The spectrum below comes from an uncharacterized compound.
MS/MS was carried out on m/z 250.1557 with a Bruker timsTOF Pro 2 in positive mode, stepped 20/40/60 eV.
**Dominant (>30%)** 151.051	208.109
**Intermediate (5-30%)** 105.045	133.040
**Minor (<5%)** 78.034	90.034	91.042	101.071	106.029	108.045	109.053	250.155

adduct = [M+H]+
formula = C13H19N3O2
groups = urea; pyridine
smiles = CC(C)Oc1ccc(CNC(=O)N2CCC2)cn1
